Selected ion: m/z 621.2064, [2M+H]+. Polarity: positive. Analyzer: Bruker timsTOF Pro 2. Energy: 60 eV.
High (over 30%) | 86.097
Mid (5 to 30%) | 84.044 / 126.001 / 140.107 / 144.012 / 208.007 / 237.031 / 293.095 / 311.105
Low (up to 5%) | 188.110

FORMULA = C14H18N2O4S
FRAGMENTS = 208.007 C9H6NO3S+; 126.001 C5H4NOS+; 86.097 C5H12N+
NAME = 5-[1-(2-methylpropyl)-5-oxopyrrolidine-3-amido]thiophene-3-carboxylic acid
SMILES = CC(C)CN1CC(C(=O)Nc2cc(C(=O)O)cs2)CC1=O
